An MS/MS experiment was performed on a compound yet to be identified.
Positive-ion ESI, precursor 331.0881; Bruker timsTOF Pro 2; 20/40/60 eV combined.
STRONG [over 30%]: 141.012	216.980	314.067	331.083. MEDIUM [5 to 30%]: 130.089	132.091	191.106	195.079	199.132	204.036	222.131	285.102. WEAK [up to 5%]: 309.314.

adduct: [M+H]+
formula: C14H19ClN2O3S
smiles: CC1CN(C(=O)c2cc(S(C)(=O)=O)ccc2Cl)CC(C)N1
